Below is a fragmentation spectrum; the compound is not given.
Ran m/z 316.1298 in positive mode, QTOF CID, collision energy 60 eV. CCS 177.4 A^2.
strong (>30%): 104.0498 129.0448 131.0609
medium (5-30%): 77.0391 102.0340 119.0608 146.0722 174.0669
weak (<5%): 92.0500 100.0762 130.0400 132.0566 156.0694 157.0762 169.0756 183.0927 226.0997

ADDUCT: [M+H]+
FORMULA: C16H17N3O4
GROUPS: carboxylic acid, amide, benzene ring
SMILES: O=C(O)CC1(NC(=O)c2cnc3ccccc3n2)CCOCC1
